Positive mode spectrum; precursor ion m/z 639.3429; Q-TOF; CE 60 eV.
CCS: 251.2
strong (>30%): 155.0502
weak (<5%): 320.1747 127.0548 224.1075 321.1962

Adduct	[2M+H]+
Formula	C20H21N3O
Smiles	Cc1n[nH]c(C)c1C1CCCN1C(=O)c1cccc2ccccc12
